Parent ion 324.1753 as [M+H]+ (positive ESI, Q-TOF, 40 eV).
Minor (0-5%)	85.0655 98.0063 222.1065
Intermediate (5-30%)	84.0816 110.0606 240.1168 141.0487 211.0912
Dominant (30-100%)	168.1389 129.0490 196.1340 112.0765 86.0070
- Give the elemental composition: C16H25N3O2S
- Can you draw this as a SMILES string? CN(Cc1nccs1)C(=O)C1CCCN(C(=O)C(C)(C)C)C1
